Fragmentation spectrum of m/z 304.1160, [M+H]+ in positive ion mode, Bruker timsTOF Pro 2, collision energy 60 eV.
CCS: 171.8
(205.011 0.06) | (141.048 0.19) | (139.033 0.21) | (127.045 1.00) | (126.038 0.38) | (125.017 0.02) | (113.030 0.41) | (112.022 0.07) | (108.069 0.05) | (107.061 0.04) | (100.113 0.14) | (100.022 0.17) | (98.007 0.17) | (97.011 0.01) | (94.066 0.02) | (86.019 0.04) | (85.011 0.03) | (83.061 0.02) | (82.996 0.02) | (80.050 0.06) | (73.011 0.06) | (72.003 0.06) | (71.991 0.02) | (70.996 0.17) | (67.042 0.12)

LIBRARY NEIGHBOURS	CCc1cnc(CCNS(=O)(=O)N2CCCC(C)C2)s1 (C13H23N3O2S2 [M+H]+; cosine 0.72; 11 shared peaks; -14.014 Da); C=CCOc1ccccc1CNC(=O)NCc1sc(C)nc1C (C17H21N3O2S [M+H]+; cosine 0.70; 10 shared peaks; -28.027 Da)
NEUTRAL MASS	303.1075
CANDIDATE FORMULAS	C9H22FN3O3S2 (+0.2 ppm), C12H21N3O2S2 (+4.0 ppm), C10H23FNO4PS (+5.9 ppm), C7H13F4N7O2 (+6.7 ppm), C10H23Cl2N3O3 (-9.6 ppm); 43 CHNOPSFCl formulas within 10 ppm
FORMULA	C12H21N3O2S2
PRECURSOR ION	C12H22N3O2S2+
GROUPS	sulfonamide; piperidine; thiazole
SMILES	Cc1nc(C)c(CNS(=O)(=O)N2CCC(C)CC2)s1
